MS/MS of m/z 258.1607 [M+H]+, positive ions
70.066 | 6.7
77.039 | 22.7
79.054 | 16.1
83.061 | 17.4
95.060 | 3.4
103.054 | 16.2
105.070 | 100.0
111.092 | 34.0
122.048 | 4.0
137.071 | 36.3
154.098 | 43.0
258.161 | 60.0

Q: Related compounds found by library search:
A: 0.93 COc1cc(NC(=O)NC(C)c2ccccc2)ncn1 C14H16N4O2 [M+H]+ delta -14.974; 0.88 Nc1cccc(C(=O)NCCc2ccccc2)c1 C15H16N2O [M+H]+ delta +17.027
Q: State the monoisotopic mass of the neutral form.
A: 257.1528
Q: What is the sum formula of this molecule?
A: C15H19N3O
Q: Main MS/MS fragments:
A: 154.098 C7H12N3O+; 137.071 C7H9N2O+; 111.092 C6H11N2+; 105.070 C8H9+; 77.039 C6H5+
Q: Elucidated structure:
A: CCc1c(C(=O)NC(C)c2ccccc2)cnn1C
Q: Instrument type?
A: Bruker timsTOF Pro 2
Q: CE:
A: 20/40/60 eV combined
Q: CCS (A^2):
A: 168.0
